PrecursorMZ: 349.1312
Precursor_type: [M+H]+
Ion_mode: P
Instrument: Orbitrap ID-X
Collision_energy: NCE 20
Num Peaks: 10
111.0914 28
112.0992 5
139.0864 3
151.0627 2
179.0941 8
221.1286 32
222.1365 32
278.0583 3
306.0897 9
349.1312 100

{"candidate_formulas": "C18H21ClN2O3 (-0.4 ppm), C12H24F3N2O2PS (-2.6 ppm), C10H18FN8O3P (+4.5 ppm), C18H24Cl2F2 (+4.6 ppm); 40 CHNOPSFCl formulas within 5 ppm", "formula": "C18H21ClN2O3", "fragments": "222.1365 C12H18N2O2+, 221.1286 C12H17N2O2+, 111.0914 C6H11N2+", "rdbe": "9", "name": "1-{5-[(3-chlorophenoxy)methyl]-2-furoyl}-4-ethylpiperazine", "smiles": "CCN1CCN(C(=O)c2ccc(COc3cccc(Cl)c3)o2)CC1"}
